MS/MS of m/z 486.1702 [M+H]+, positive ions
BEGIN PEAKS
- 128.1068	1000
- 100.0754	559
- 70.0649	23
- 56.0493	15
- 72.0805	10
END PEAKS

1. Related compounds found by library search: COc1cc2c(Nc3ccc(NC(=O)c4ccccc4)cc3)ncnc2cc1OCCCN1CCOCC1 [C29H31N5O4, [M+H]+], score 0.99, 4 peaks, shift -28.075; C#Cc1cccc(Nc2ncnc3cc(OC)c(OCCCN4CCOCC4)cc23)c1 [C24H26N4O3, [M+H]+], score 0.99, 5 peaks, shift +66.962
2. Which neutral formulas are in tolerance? C24H25ClFN5O3 (-0.1 ppm), C14H28N7O10P (-1.2 ppm), C18H35ClF3NO4S2 (-3.9 ppm); 156 CHNOPSFCl formulas within 5 ppm
3. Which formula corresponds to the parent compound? C24H25ClFN5O3
4. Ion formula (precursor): C24H26ClFN5O3+
5. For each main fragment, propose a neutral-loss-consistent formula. 128.1068 C7H14NO+, 100.0754 C5H10NO+
6. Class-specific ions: 100.0754 = methylene-morpholinium
7. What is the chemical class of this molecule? Diazanaphthalenes / Benzodiazines
8. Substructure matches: amide; tertiary amine; aniline nitrogen; benzene ring; morpholine; pyrimidine; aryl fluoride
9. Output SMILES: c1(Cl)cc(Nc2ncnc3cc(OCCCN4CCOCC4)c(NC(=O)C=C)cc23)ccc1F
10. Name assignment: Canertinib
11. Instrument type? Orbitrap ID-X
12. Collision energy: 60% (normalized)
